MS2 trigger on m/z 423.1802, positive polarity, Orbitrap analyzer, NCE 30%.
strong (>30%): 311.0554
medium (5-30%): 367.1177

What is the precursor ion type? [M+H]+. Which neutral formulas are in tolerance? C25H26O6 (0.0 ppm), C16H28FN4O6P (-0.3 ppm), C20H26F4O5 (+3.0 ppm), C11H32ClN8O3PS (-3.5 ppm), C16H31ClF3N2O3P (+3.9 ppm); 85 CHNOPSFCl formulas within 5 ppm. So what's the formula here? C25H26O6. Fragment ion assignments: 367.1177 C21H19O6+; 311.0554 C17H11O6+. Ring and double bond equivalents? 13. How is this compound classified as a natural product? Shikimates and Phenylpropanoids > Isoflavonoids. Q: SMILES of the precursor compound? CC(C)=CCc1c(O)c(CC=C(C)C)c2occ(-c3ccc(O)c(O)c3)c(=O)c2c1O. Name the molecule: 6,8-Diprenylorobol.
